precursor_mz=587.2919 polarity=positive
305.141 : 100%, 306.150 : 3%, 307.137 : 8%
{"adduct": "[2M+Na]+", "formula": "C13H22N4OS", "fragments": "305.141 C13H22N4NaOS+", "instrument": "Bruker timsTOF Pro 2", "collision_energy": "stepped 20/40/60 eV", "ccs": "241.7"}
